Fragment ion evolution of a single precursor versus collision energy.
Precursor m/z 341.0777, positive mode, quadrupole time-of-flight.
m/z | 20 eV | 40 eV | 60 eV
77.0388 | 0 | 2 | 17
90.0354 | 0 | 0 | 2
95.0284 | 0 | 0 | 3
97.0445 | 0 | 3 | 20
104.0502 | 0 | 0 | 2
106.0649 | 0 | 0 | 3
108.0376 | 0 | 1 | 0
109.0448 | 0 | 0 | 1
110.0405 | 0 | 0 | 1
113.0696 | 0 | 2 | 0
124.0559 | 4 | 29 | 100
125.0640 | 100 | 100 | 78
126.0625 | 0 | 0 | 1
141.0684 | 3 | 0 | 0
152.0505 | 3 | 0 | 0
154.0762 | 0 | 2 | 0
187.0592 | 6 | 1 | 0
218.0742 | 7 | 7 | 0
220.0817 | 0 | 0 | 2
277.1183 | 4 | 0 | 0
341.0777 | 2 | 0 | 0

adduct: [M+H]+
fragments: 124.0559 C7H7FN+; 97.0445 C6H6F+; 77.0388 C6H5+
formula: C15H14F2N2O3S
smiles: Fc1ccc(NS(=O)(=O)c2ccc(F)c(NC(C)=O)c2)cc1C
